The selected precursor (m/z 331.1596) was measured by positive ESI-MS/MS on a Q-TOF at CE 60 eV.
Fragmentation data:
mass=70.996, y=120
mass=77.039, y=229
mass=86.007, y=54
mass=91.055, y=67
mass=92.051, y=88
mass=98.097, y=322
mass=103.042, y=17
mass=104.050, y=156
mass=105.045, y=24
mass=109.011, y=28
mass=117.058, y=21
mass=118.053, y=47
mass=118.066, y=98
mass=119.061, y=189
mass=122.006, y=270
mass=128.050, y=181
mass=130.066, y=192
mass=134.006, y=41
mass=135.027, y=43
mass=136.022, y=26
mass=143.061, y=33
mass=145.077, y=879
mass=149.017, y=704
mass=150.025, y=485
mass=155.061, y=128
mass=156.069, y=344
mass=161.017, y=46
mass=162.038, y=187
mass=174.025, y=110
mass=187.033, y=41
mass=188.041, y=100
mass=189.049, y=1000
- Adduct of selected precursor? [M+H]+
- Give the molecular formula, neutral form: C17H22N4OS
- Which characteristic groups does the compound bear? amide, tertiary amine, aniline nitrogen, benzene ring, piperidine, thiazole
- Which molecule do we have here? 2-methyl-1-{[2-(phenylamino)-1,3-thiazol-4-yl]methyl}piperidine-2-carboxamide
- Annotated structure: CC1(C(N)=O)CCCCN1Cc1csc(Nc2ccccc2)n1
